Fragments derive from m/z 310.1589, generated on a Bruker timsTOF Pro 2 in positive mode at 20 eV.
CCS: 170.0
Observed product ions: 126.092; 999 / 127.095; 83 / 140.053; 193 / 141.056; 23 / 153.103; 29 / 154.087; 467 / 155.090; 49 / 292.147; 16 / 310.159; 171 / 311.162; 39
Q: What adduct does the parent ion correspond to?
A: [M+H]+
Q: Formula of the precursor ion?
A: C15H24N3O2S+
Q: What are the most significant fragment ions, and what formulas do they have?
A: 154.087 C8H12NO2+; 140.053 C7H10NS+; 126.092 C7H12NO+
Q: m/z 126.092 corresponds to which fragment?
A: C7H12NO+
Q: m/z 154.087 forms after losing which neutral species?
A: C7H12N2S
Q: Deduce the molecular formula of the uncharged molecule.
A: C15H23N3O2S
Q: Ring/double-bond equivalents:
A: 6
Q: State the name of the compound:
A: N-[1-(5-methyl-1,3-thiazol-2-yl)propyl]-2-(2-oxopyrrolidin-1-yl)butanamide
Q: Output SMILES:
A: CCC(NC(=O)C(CC)N1CCCC1=O)c1ncc(C)s1
